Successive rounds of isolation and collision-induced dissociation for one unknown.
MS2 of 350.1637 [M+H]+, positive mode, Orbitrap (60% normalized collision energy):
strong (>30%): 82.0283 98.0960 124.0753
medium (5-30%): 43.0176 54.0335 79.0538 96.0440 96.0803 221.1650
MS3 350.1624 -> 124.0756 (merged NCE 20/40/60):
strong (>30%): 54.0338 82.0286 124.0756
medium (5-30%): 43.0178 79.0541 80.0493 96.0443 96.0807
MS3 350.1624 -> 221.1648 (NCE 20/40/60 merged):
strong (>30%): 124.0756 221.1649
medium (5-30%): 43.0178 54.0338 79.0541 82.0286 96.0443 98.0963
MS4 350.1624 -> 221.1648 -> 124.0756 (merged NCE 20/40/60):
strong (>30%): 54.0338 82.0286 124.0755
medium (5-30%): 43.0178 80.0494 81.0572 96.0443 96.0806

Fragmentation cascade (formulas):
C18H25ClN3O2+ -(C11H15ClN2O)-> C7H10NO+
C18H25ClN3O2+ -(C5H4ClNO)-> C13H21N2O+ -(C6H11N)-> C7H10NO+
Neutral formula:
C18H24ClN3O2
Compound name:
3-chloro-4-[(1-{[5-(propan-2-yl)-1,3-oxazol-4-yl]methyl}piperidin-4-yl)methoxy]pyridine
Proposed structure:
CC(C)c1ocnc1CN1CCC(COc2ccncc2Cl)CC1
